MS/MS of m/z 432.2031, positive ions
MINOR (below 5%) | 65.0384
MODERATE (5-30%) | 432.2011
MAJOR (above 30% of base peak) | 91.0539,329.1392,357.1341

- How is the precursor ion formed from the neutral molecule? [M+H]+
- Neutral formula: C24H25N5O3
- Give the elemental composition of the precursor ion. C24H26N5O3+
- Fragmentation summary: 357.1341 C21H17N4O2+, 329.1392 C20H17N4O+, 91.0539 C7H7+
- Is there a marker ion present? 91.0539 = benzyl/tropylium
- Name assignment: 2-{4-BENZYL-5-METHYL-7-OXO-2-PHENYL-4H,7H-[1,2,4]TRIAZOLO[1,5-A]PYRIMIDIN-6-YL}-N-(2-METHOXYETHYL)ACETAMIDE
- Structure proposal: COCCNC(=O)Cc1c(C)n(Cc2ccccc2)c2nc(-c3ccccc3)nn2c1=O
- Instrument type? Orbitrap ID-X, MSn scans merged into one pseudo-MS2
- Which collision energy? merged NCE 15/20/40/60
